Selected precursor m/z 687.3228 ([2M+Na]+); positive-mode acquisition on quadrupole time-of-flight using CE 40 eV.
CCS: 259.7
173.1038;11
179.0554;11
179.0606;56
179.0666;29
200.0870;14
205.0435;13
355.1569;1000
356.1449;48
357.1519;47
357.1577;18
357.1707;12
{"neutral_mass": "332.1671", "formula": "C17H24N4OS", "precursor_ion": "C34H48N8NaO2S2+", "groups": "aniline nitrogen; urea; benzene ring; thiazole", "smiles": "CC(CNC(=O)NCc1cccc(N(C)C)c1)c1ncc(C)s1"}
